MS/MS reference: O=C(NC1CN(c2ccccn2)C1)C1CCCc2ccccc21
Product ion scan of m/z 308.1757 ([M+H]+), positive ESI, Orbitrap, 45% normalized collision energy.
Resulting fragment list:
ABUNDANT (over 30%): 91.054 [C7H7+], 131.085 [C10H11+], 133.076 [C8H9N2+] | LESS ABUNDANT (5 to 30%): 95.060 [C5H7N2+], 107.060 [C6H7N2+], 150.103 [C8H12N3+], 151.086 [C8H11N2O+], 308.176 [C19H22N3O+] | LOW ABUNDANCE (up to 5%): 56.049 [C3H6N+], 121.076 [C7H9N2+]
